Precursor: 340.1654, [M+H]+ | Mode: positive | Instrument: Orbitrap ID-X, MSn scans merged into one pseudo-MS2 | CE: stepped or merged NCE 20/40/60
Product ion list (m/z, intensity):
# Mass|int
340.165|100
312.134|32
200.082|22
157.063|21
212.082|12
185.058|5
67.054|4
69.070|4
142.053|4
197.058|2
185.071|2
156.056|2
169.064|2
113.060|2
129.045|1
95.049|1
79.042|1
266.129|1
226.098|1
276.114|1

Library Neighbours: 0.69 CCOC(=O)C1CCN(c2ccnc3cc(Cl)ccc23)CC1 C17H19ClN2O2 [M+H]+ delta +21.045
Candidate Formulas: C19H21N3O3 (-0.5 ppm), C9H19F2N9O3 (+0.7 ppm), C10H23FN7O3P (-0.8 ppm), C12H18FN9O2 (+4.1 ppm); 21 CHNOPSFCl formulas within 5 ppm
Formula: C19H21N3O3
Rdbe: 11
Groups: ester, methoxy, nitrile, benzene ring, pyridine, piperidine
Smiles: CCOC(=O)C1CCN(c2c(C#N)cnc3cc(OC)ccc23)CC1
Name: ethyl 1-(3-cyano-7-methoxyquinolin-4-yl)piperidine-4-carboxylate
